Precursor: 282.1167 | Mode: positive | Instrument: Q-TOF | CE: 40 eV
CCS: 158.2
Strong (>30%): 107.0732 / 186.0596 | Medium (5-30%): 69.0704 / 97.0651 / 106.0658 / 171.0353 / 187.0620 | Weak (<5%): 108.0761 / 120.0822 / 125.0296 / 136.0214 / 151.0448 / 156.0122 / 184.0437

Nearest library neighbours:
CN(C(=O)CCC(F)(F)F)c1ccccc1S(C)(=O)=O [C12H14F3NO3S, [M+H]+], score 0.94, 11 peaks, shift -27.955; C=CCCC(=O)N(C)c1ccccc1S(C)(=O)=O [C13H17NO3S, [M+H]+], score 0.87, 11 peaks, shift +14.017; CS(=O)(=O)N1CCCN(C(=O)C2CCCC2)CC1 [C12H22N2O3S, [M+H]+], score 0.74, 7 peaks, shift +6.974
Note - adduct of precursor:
[M+H]+
Molecular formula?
C14H19NO3S
Any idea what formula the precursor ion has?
C14H20NO3S+
Detected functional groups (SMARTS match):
amide; sulfone; benzene ring
2D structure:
CN(C(=O)C1CCCC1)c1ccccc1S(C)(=O)=O
